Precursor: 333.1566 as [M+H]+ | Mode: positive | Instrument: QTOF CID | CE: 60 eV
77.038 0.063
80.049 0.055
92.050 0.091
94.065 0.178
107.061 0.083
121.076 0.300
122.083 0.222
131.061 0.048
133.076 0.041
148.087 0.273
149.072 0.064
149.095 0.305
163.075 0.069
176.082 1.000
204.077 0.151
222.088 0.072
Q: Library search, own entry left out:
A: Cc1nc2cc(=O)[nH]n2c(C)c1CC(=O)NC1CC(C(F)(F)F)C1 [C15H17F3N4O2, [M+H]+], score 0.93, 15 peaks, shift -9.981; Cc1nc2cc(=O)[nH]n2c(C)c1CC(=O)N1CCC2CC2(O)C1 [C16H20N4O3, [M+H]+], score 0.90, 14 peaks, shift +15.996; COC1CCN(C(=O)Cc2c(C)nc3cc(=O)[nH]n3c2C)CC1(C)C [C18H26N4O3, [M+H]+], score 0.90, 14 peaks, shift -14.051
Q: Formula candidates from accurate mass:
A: C16H20N4O4 (+2.6 ppm), C15H25ClN2O4 (-2.9 ppm), C14H25FN4S2 (-3.4 ppm); 49 CHNOPSFCl formulas within 10 ppm
Q: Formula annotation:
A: C16H20N4O4
Q: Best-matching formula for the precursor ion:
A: C16H21N4O4+
Q: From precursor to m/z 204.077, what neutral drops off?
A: C6H11NO2
Q: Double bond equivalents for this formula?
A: 9
Q: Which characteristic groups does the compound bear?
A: carboxylic acid; amide; pyrazole; pyrimidine
Q: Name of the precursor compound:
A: 2-(N-cyclobutyl-2-{5,7-dimethyl-2-oxo-1H,2H-pyrazolo[1,5-a]pyrimidin-6-yl}acetamido)acetic acid
Q: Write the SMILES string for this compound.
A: C(=O)(Cc1c(C)nc2cc(=O)[nH]n2c1C)N(CC(=O)O)C1CCC1
